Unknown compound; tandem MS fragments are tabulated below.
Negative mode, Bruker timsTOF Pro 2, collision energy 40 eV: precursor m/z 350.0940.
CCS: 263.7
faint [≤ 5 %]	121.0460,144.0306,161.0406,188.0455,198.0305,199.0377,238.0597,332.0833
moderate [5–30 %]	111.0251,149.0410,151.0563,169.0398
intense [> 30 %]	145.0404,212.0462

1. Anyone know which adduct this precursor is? [M-H]-
2. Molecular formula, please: C19H14FN3O3
3. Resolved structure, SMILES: c1cc(F)cc2c(C)c(CNC(=O)c3nc4ccccc4c(=O)[nH]3)oc12
